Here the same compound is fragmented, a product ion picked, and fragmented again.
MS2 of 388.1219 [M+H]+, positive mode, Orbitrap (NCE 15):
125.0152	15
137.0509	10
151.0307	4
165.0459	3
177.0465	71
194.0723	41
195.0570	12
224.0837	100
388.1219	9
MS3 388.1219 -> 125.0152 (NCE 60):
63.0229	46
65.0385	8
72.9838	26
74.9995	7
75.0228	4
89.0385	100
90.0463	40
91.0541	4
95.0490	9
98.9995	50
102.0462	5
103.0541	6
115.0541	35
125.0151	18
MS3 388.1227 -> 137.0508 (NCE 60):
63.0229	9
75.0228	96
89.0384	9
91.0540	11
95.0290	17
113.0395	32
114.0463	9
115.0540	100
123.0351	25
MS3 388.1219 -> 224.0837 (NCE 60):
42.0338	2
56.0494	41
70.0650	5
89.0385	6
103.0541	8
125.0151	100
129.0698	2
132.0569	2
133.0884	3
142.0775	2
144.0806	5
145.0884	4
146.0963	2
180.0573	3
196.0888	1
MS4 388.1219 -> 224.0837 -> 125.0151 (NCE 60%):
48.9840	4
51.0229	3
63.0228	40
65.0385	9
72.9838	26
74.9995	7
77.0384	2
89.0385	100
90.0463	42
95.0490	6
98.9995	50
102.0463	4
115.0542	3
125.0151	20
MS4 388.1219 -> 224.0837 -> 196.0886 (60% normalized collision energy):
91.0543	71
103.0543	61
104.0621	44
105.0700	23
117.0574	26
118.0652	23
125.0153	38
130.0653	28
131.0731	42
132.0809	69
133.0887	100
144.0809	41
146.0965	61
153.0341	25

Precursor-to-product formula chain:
C20H20ClFN3O2+ -(C13H14FN3O2)-> C7H6Cl+
C20H20ClFN3O2+ -(C13H14ClNO2)-> C7H6FN2+
C20H20ClFN3O2+ -(C8H5FN2O)-> C12H15ClNO+ -(C5H9NO)-> C7H6Cl+
C20H20ClFN3O2+ -(C8H5FN2O)-> C12H15ClNO+ -(CO)-> C11H15ClN+
- Which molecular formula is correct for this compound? C20H19ClFN3O2
- Report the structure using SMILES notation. Fc1ccc(-c2noc(CNC3(Cc4ccc(Cl)cc4)CCOC3)n2)cc1
